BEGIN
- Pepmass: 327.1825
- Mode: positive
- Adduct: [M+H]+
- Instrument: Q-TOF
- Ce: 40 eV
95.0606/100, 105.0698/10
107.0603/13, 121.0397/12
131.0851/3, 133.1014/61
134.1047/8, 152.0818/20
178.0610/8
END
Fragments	152.0818 C7H10N3O+; 133.1014 C10H13+; 121.0397 C6H5N2O+; 107.0603 C6H7N2+; 95.0606 C5H7N2+
Formula	C18H22N4O2
Smiles	N(CC(=O)Nc1cccnc1)C(=O)NC(C)c1cc(C)cc(C)c1
